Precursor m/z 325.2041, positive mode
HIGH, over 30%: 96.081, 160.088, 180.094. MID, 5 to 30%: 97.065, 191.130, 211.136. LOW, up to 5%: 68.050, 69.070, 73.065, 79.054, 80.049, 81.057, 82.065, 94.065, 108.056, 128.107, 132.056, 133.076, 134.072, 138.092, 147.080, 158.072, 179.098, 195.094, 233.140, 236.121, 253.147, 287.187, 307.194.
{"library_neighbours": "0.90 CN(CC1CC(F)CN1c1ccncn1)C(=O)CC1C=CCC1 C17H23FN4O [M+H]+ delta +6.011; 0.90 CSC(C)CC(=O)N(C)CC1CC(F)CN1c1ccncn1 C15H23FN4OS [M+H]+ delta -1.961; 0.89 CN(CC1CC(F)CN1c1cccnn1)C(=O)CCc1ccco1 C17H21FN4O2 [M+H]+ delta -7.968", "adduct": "[M+H]+", "formula": "C16H25FN4O2", "fragments": "211.136 C10H16FN4+; 180.094 C9H11FN3+; 96.081 C6H10N+", "smiles": "CC(C)C(O)CC(=O)N(C)CC1CC(F)CN1c1ccncn1", "instrument": "Bruker timsTOF Pro 2", "collision_energy": "40 eV", "ccs": "175.7"}
